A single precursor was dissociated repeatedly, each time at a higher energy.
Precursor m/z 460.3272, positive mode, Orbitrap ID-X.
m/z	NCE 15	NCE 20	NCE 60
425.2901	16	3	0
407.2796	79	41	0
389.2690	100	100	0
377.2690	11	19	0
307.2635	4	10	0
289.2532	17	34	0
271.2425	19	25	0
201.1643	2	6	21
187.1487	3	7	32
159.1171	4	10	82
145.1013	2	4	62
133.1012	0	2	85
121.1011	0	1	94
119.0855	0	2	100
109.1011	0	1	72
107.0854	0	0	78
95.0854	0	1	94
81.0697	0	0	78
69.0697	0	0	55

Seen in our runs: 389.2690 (C24H37O4+) tops the low-energy scan, 119.0855 (C9H11+) tops the high-energy scan.
How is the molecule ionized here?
[M+NH4]+
What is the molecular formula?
C24H42O7
Propose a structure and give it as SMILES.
CC(CCOC(=O)CCC(=O)O)CCC1(C)C(C)CCC2(C)C1CC(O)C(O)C2(C)O
